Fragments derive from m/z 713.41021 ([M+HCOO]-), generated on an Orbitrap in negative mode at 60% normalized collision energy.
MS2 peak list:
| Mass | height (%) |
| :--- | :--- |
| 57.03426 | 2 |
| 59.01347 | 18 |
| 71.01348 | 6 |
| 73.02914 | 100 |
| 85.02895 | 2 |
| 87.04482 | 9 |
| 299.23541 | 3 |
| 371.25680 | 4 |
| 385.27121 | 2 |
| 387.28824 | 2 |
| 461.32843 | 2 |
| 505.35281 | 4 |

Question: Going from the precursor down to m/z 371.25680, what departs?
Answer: C13H26O10
Question: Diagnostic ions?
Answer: 59.01347 = acetate or sugar cross-ring ion
Question: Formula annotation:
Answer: C36H60O11
Question: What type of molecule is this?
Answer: Lipids and lipid-like molecules > Prenol lipids > Terpene glycosides
Question: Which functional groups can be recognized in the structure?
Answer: ester; alcohol; glycoside; steroid-type tetracycle
Question: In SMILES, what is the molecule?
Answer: CC(CCC(O)C(C)(C)O)C1CCC2(C)C3CCC4C(C)(C(=O)OC5OC(CO)C(O)C(O)C5O)C(O)CC(O)C45CC35CCC12C
